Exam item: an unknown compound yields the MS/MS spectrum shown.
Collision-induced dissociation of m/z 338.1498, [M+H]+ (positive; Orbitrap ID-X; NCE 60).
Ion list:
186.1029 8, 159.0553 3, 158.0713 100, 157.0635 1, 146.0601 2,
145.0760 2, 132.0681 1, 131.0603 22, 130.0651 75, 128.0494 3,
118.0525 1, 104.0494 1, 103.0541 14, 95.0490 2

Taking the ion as [M+H]+, the neutral mass is 338.1498 - 1.0073 = 337.1425 Da.
Note: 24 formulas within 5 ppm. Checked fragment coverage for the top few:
C19H19N3O3 -0.3 ppm, 100%
C14H20ClN7O +2.2 ppm, 100%
C12H19N9OS -2.4 ppm, 100%
Coverage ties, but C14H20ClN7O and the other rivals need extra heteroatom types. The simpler C19H19N3O3 is right (-0.3 ppm; RDBE 12).
Fragment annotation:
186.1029 C11H12N3+, loss of C8H8O3
158.0713 C9H8N3+, loss of C10H12O3
So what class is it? Carbonyl compounds
Output: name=Voxelotor; formula=C19H19N3O3; smiles=CC(C)n1nccc1-c1ncccc1COc1cccc(O)c1C=O
